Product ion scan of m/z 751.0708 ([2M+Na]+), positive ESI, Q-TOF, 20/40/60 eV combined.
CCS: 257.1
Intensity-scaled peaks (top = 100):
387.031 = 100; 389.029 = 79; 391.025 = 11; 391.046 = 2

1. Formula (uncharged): C14H18Cl2N2O3S
2. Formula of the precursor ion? C28H36Cl4N4NaO6S2+
3. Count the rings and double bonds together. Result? 6
